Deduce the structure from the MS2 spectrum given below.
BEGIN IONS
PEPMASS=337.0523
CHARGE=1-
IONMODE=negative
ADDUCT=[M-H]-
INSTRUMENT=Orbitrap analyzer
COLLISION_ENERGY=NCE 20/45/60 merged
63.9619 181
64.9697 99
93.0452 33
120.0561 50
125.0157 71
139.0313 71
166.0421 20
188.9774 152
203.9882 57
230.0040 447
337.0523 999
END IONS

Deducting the [M-H]- adduct from the precursor gives 337.0523 + 1.0073 = 338.0596 Da.
Formula: C14H15ClN4O2S, -2.5 ppm, RDBE 9 (one of 59 candidates at 5 ppm).
Annotated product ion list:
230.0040 C9H9ClNO2S-, loss of C5H5N3
188.9774 C7H6ClO2S-, loss of C7H8N4
125.0157 C7H6Cl-, loss of C7H8N4O2S
120.0561 C6H6N3-, loss of C8H8ClNO2S
93.0452 C5H5N2-, loss of C9H9ClN2O2S
64.9697 HO2S-, loss of C14H13ClN4
63.9619 O2S-, loss of C14H14ClN4
Parts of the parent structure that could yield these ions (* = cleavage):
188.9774 *S(=O)(=O)c1ccc(C)c(Cl)c1
125.0157 *c1ccc(C)c(Cl)c1
120.0561 *CN(C*)c1cnccn1
Record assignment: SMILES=Cc1ccc(S(=O)(=O)NC2CN(c3cnccn3)C2)cc1Cl; formula=C14H15ClN4O2S
